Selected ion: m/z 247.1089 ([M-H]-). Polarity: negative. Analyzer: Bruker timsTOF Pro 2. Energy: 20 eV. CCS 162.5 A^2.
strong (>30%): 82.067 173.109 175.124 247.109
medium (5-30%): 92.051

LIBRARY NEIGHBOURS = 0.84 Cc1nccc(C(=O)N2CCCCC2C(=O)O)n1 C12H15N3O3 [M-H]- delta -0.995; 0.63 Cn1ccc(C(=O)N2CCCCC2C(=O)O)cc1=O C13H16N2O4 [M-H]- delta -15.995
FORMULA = C13H16N2O3
FRAGMENTS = 175.124 C11H15N2-, 173.109 C11H13N2-, 82.067 C5H8N-
GROUPS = carboxylic acid; amide; pyridine; piperidine
SMILES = Cc1cccc(C(=O)N2CCCCC2C(=O)O)n1
